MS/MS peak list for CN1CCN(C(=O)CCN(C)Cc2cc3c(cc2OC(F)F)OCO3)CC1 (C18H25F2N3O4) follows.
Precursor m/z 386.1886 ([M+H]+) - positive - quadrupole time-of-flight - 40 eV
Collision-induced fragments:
> 30 % | 201.0363 [C9H7F2O3+]
5–30 % | 151.0396; 153.0351 [C8H6FO2+]
Ion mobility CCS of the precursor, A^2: 187.6
